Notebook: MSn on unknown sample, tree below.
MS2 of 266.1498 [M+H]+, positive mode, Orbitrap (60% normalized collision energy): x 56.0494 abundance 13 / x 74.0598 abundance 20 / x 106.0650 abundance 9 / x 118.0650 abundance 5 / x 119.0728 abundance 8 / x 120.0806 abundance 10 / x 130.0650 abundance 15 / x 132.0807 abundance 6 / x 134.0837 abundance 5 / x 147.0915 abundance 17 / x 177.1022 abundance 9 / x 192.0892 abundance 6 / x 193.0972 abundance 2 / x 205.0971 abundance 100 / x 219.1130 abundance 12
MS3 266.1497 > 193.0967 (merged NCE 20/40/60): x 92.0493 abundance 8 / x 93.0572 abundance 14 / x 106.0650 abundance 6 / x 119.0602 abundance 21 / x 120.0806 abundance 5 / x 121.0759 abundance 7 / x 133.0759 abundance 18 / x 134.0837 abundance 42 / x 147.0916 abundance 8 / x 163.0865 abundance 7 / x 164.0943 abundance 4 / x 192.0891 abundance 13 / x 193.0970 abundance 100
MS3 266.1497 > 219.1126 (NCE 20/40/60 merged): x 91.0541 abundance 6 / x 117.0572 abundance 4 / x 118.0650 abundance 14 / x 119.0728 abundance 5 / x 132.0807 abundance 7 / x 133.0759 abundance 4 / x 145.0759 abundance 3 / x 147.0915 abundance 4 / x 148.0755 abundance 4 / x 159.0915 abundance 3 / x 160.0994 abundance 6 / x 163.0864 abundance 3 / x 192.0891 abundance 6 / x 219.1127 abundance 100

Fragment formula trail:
C13H20N3O3+ -(C3H7NO)-> C10H13N2O2+
C13H20N3O3+ -(CH5NO)-> C12H15N2O2+
Formula	C13H19N3O3
Name	4-[4-[[(2S)-3-amino-2-hydroxypropyl]amino]phenyl]morpholin-3-one
Smiles	NCC(O)CNc1ccc(N2CCOCC2=O)cc1
